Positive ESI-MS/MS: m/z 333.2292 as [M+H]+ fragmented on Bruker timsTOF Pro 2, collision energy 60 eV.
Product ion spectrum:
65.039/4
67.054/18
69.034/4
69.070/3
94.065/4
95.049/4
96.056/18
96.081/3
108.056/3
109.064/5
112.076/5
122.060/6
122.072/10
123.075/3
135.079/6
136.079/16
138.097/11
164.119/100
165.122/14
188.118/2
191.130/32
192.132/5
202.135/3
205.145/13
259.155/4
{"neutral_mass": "332.2212", "precursor_ion": "C18H29N4O2+", "fragments": "191.130 C10H15N4+; 164.119 C9H14N3+; 67.054 C5H7+", "formula": "C18H28N4O2", "rdbe": "7", "groups": "amide; methoxy", "smiles": "COCC1(C(=O)N2CCn3c(C4CCCC4)nnc3C2C)CCC1"}
